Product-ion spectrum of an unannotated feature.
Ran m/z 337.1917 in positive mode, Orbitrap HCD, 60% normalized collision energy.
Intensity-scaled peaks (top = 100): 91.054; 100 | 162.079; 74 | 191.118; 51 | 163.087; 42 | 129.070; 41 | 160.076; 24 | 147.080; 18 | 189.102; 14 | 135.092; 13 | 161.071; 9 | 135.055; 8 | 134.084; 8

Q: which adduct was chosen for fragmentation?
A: [M+H]+
Q: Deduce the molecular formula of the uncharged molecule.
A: C21H24N2O2
Q: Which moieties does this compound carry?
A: amide, lactam, benzene ring
Q: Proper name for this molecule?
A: N-(1-ethyl-2-oxo-1,2,3,4-tetrahydroquinolin-6-yl)-4-phenylbutanamide
Q: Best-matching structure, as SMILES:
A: CCN1C(=O)CCc2cc(NC(=O)CCCc3ccccc3)ccc21
